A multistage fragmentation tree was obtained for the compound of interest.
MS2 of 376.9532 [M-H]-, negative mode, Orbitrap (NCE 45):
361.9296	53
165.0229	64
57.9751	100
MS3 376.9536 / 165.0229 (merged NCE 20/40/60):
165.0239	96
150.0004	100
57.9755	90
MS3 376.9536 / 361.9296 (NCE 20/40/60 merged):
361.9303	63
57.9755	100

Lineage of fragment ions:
C14H10BrN4S2-, minus CH3 gives C13H7BrN4S2-
- Molecular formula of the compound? C14H11BrN4S2
- 2D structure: CSc1cnc(Nc2nc(-c3ccc(Br)cc3)cs2)nc1
